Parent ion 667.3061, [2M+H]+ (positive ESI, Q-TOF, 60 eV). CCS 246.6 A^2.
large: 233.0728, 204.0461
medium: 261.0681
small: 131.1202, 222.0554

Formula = C17H20FN3O3
Groups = amide; benzene ring; pyridine; aryl fluoride
Smiles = Cc1cc(F)cc2c(=O)c(C(=O)NCC(=O)NC(C)(C)C)c[nH]c12
